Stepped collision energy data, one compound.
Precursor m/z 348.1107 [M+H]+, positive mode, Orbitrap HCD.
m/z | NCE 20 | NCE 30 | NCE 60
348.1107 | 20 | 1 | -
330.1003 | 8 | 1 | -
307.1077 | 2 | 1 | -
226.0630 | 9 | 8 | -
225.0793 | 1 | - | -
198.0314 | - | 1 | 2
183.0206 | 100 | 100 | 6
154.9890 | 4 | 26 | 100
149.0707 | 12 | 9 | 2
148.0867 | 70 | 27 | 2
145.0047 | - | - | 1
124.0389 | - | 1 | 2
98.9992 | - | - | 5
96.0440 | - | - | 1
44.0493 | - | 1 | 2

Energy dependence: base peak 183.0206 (C9H8ClO2+) at low CE -> 154.9890 (C7H4ClO2+) at high CE.
{"fragments": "183.0206 C9H8ClO2+, 154.9890 C7H4ClO2+, 149.0707 C8H9N2O+, 148.0867 C8H10N3+", "formula": "C17H18ClN3O3", "smiles": "CCOc1ccc(C(=O)NCCNC(=O)c2ccccn2)cc1Cl"}
